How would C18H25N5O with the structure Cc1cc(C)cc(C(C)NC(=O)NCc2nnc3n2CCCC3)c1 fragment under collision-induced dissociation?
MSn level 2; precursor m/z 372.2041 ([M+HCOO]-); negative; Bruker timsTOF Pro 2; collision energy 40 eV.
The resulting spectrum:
105.072 19 C8H9-
122.071 100 C6H8N3-
174.093 22 C11H12NO-
326.198 34 C18H24N5O-
